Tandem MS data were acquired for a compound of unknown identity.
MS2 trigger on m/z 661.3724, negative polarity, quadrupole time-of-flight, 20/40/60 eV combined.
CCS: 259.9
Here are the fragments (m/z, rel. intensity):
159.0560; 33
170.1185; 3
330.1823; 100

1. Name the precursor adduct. [2M-H]-
2. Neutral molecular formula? C18H25N3O3
3. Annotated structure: c12cc(C(C)NC(=O)C(CC)OC3CCCC3)ccc1[nH]c(=O)[nH]2
4. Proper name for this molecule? 2-(cyclopentyloxy)-N-[1-(2-oxo-2,3-dihydro-1H-1,3-benzodiazol-5-yl)ethyl]butanamide
